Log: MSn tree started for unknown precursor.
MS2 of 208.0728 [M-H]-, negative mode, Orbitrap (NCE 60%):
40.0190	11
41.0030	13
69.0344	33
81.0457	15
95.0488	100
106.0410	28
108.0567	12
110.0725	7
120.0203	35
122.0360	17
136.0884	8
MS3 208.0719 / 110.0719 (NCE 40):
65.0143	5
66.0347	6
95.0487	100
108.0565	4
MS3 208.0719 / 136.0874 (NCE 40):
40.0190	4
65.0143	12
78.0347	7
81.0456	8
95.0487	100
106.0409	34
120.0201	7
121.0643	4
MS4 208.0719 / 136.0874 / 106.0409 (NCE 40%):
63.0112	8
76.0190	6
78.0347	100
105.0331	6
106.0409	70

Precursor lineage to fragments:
C9H10N3O3-, minus C4H2O3 gives C5H8N3-
C9H10N3O3-, minus C2O3 gives C7H10N3-, minus C2H6 gives C5H4N3-
{"formula": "C9H11N3O3", "smiles": "Cc1cc2n(n1)CCC(=O)N2CC(=O)O"}
